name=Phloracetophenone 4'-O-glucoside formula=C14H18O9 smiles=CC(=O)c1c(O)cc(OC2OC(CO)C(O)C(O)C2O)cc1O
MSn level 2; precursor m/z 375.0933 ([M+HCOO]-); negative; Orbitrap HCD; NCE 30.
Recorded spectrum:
mz,intensity
167.035,100
191.035,43
209.045,16
329.089,10
